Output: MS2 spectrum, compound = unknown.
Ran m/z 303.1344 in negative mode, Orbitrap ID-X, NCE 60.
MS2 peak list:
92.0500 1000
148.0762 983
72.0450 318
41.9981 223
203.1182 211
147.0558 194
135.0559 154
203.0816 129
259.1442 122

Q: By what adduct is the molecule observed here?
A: [M-H]-
Q: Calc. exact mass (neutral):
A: 304.1423
Q: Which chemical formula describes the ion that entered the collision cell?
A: C16H19N2O4-
Q: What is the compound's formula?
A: C16H20N2O4
Q: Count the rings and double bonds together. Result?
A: 8
Q: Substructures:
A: carboxylic acid, amide, benzene ring, piperidine
Q: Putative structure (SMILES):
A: CCC(=O)Nc1cccc(C(=O)N2CCCC(C(=O)O)C2)c1
